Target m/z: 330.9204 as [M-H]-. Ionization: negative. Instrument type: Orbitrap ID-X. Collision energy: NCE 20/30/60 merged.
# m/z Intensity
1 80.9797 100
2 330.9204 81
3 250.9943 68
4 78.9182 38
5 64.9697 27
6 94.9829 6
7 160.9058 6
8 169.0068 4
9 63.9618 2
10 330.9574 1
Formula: C10H9BrN2O2S2
Fragments: 250.9943 C10H7N2O2S2-, 80.9797 C4HS-, 78.9182 Br-
Smiles: O=S(=O)(NCc1cccnc1)c1ccc(Br)s1
